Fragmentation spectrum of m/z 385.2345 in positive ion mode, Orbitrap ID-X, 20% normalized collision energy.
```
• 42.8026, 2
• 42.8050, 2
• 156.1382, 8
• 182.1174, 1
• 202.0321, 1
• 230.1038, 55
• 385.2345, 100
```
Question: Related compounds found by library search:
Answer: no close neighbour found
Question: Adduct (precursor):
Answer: [M+H]+
Question: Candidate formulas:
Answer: C20H28N6O2 (-0.4 ppm), C20H36N2OS2 (+0.8 ppm), C12H30ClFN10O (-1.1 ppm), C18H38FO3PS (+2.3 ppm), C17H34F2N2O3S (+3.7 ppm); 27 CHNOPSFCl formulas within 5 ppm
Question: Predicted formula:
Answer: C20H28N6O2
Question: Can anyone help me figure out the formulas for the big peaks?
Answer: 230.1038 C11H12N5O+, 156.1382 C9H18NO+
Question: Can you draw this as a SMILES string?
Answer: CN(C)c1ncn(-c2cccc(NC(=O)N3CCC(C4CCOCC4)C3)c2)n1
